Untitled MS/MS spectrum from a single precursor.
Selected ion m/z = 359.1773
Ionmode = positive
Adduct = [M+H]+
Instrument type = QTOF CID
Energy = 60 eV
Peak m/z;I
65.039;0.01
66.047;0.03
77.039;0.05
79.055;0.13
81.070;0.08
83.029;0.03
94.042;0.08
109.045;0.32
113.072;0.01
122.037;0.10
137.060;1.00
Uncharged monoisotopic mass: 358.1693
PRECURSOR_FORMULA: C20H24FN2O3+
Major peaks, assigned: 137.060 C8H9O2+, 109.045 C7H6F+, 79.055 C6H7+
Interpret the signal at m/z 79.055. C6H7+
Determine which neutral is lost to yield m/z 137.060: C12H15FN2O
Telltale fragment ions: 109.045 = fluorobenzyl; 77.039 = phenyl
Assigned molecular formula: C20H23FN2O3
Double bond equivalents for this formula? 10
Anyone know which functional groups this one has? amide; benzene ring; piperazine; furan; aryl fluoride
Molecular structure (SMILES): CCc1cc(C)c(C(=O)N2CCN(C(=O)Cc3ccccc3F)CC2)o1
